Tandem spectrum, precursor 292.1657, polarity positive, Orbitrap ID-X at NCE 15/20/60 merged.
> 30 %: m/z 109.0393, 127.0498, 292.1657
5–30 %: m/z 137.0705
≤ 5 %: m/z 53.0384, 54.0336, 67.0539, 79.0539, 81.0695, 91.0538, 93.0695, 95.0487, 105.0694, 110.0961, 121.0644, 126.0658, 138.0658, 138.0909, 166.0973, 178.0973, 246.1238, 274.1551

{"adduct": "[M+H]+", "formula": "C15H21N3O3", "smiles": "CCn1nc(C)cc1C(=O)N1CCC2(CC1)CC2C(=O)O"}
